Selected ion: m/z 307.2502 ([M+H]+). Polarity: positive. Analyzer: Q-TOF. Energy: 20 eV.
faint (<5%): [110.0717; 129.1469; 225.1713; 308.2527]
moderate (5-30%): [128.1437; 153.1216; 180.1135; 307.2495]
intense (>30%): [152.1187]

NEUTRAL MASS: 306.2420
PRECURSOR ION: C17H31N4O+
FRAGMENTS: 180.1135 C9H14N3O+; 152.1187 C8H14N3+; 128.1437 C8H18N+
FORMULA: C17H30N4O
RDBE: 5
GROUPS: amide, pyrazole
SMILES: CCN(C(=O)C(C)Nc1ccn(C(C)C)n1)C1CCCCC1
